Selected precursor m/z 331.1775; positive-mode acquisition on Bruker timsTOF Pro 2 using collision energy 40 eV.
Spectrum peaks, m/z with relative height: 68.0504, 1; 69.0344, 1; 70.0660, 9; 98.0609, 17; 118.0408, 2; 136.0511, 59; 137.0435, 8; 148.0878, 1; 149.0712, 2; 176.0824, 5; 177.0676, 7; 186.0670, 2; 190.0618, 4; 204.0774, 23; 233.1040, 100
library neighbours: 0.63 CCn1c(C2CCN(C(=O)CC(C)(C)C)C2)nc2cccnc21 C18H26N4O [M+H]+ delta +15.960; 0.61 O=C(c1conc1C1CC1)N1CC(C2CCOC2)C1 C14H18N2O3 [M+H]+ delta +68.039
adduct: [M+H]+
candidate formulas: C17H22N4O3 (+3.1 ppm), C9H27ClN8OS (-4.5 ppm), C17H25ClF2N2 (+8.5 ppm); 38 CHNOPSFCl formulas within 10 ppm
formula: C17H22N4O3
diagnostic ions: 70.0660 = pyrrolinium (proline/pyrrolidine immonium)
rdbe: 9
smiles: CCC(=O)N1CCC(c2nc(-c3ccnc(OC(C)C)c3)no2)C1
